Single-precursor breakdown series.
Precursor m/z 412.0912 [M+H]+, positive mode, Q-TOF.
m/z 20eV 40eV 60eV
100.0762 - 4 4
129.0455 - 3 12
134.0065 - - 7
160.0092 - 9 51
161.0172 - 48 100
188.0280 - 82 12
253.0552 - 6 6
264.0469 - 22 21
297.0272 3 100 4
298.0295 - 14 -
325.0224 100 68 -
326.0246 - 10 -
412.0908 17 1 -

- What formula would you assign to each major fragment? 325.0224 C15H9N4OS2+, 297.0272 C14H9N4S2+
- So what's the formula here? C19H17N5O2S2
- Annotated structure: O=C(CSc1nc2ccccc2c2nc(-c3cccs3)nn12)N1CCOCC1
